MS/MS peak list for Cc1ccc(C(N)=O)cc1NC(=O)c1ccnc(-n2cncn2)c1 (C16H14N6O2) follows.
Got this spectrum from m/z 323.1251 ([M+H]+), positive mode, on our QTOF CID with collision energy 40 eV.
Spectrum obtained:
LARGE (30-100%)	209.072 [C13H9N2O+], 251.093, 306.100 [C16H12N5O2+]
MEDIUM (5-30%)	145.051 [C7H5N4+], 173.046 [C8H5N4O+], 181.076 [C12H9N2+], 196.087 [C12H10N3+], 206.072 [C13H8N3+], 208.089 [C13H10N3+], 223.099, 224.083 [C13H10N3O+], 233.082, 234.067 [C14H8N3O+], 260.094 [C15H10N5+], 278.103 [C15H12N5O+]
SMALL (0-5%)	77.038 [C6H5+]
CCS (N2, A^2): 143.4
